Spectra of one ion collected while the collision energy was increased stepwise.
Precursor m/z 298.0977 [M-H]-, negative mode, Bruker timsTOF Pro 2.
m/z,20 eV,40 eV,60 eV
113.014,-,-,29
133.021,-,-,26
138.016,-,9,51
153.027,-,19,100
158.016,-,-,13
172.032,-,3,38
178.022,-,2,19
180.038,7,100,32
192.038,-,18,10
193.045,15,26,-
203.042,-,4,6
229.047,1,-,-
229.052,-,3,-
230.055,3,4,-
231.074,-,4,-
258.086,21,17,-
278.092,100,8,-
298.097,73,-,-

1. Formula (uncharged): C14H13F4N3
2. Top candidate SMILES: C1(CNc2cnc3cc(F)c(F)cc3n2)CCCC1(F)F
